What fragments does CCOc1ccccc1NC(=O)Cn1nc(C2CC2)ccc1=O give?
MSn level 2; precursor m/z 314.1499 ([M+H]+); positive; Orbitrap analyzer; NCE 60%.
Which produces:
peak_mz RelativeIntensity Annotation
65.039 24 C5H5+
67.054 33 C5H7+
68.050 24
91.054 21 C7H7+
92.050 78 C6H6N+
93.058 159 C6H7N+
94.065 102 C6H8N+
95.049 46 C6H7O+
96.045 27
104.050 21 C7H6N+
120.045 87 C7H6NO+
121.053 481 C7H7NO+
122.060 84 C7H8NO+
135.045 20 C8H7O2+
149.072 999 C8H9N2O+
167.082 31
